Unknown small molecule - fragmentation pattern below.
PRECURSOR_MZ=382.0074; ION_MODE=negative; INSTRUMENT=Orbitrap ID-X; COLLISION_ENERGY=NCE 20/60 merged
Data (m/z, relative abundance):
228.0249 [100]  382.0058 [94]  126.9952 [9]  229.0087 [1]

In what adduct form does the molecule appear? [M-H]-
State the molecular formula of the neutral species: C15H8ClF6NO2
Molecular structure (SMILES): c1c(Cl)ccc(O)c1C(=O)Nc1cc(C(F)(F)F)cc(C(F)(F)F)c1
